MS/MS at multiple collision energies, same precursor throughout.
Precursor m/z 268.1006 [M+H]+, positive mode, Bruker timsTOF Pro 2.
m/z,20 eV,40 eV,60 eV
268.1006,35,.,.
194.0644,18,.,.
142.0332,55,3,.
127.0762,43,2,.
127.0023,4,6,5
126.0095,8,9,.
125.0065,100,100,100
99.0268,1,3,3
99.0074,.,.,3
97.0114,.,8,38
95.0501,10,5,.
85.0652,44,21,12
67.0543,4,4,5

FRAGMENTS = 194.0644 C10H12NOS+; 142.0332 C6H8NOS+; 127.0762 C7H11O2+; 125.0065 C6H5OS+; 97.0114 C5H5S+; 95.0501 C6H7O+; 85.0652 C5H9O+
FORMULA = C13H17NO3S
SMILES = COC(=O)CC(NC(=O)c1sccc1C)C1CC1
